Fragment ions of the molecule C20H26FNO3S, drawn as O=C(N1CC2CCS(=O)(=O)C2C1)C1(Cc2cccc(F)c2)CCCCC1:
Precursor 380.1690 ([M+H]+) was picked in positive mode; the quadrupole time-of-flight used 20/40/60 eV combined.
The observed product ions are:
strong (>30%): 109.045 [C7H6F+] 162.059 [C6H12NO2S+] 191.124 [C13H16F+]
medium (5-30%): 95.086 [C7H11+] 123.061 [C8H8F+] 135.061 [C9H8F+] 380.169 [C20H27FNO3S+]
weak (<5%): 103.055 [C8H7+]
